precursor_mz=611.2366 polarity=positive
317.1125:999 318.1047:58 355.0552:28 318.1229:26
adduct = [2M+Na]+
formula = C15H14N6O
fragments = 317.1125 C15H14N6NaO+
instrument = Bruker timsTOF Pro 2
collision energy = 20 eV
ccs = 249.8
